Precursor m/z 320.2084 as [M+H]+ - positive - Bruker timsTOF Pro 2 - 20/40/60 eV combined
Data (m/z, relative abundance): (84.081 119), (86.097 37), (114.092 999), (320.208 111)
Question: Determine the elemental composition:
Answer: C16H25N5O2
Question: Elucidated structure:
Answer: C1CN(c2nccnc2C)CCN1C(=O)C1COCCN1CC
